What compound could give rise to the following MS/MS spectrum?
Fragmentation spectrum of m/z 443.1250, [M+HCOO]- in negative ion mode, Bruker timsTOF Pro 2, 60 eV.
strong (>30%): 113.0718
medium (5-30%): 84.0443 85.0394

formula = C18H24Cl2N4O2
groups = lactam, tertiary amine, urea, benzene ring, piperidine, aryl chloride
smiles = O=C1CCN(C(=O)NC2CCN(Cc3ccc(Cl)c(Cl)c3)CC2)CCN1
